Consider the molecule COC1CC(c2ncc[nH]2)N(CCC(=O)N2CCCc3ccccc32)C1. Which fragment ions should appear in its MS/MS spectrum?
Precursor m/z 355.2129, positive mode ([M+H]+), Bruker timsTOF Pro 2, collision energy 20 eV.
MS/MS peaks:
134.097 3
168.114 22
180.114 7
188.107 4
222.124 3
255.150 19
287.176 100
355.214 68
Ion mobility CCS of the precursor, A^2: 187.6
